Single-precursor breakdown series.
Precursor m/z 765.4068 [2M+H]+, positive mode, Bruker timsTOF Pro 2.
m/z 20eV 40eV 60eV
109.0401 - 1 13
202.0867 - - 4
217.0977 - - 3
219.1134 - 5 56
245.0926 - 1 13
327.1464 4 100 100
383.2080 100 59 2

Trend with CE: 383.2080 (C21H27N4O3+) dominant early, 327.1464 (C17H19N4O3+) dominant late.
For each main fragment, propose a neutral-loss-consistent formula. 383.2080 C21H27N4O3+; 327.1464 C17H19N4O3+; 245.0926 C13H13N2O3+; 219.1134 C12H15N2O2+; 109.0401 C5H5N2O+. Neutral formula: C21H26N4O3. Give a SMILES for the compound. Cc1c(C(=O)N2CCc3c(cccc3N3CCOC3=O)C2)cnn1C(C)(C)C.
